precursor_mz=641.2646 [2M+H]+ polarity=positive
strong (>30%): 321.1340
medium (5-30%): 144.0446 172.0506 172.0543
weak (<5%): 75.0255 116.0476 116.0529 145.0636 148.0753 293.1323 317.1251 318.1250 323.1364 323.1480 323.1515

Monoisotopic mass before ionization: 320.1273. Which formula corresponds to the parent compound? C18H16N4O2. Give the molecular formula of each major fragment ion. 321.1340 C18H17N4O2+, 172.0506 C9H6N3O+, 144.0446 C9H6NO+, 116.0476 C8H6N+. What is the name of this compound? 1-[3-(1H-1,2,3-triazol-1-yl)benzoyl]-1,2,3,4-tetrahydroquinolin-8-ol. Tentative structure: n1ccn(-c2cccc(C(=O)N3CCCc4cccc(O)c43)c2)n1. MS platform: Bruker timsTOF Pro 2. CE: stepped 20/40/60 eV. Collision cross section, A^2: 245.8.
